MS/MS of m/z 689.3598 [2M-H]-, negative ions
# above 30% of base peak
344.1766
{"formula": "C22H23N3O", "instrument": "Bruker timsTOF Pro 2", "collision_energy": "40 eV", "ccs": "264.8"}
